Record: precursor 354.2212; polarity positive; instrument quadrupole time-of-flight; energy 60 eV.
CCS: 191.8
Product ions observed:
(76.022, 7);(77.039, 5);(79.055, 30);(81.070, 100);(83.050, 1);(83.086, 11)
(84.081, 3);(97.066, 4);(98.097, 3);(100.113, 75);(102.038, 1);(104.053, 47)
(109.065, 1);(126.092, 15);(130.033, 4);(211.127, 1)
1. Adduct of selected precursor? [M+H]+
2. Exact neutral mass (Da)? 353.2137
3. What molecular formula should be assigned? C18H31N3O2S
4. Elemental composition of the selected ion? C18H32N3O2S+
5. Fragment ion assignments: 104.053 C4H10NS+, 100.113 C6H14N+, 81.070 C6H9+
6. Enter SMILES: C1CN(C(=O)NC2CCC(C(=O)N3CCSCC3)CC2)CCC1C
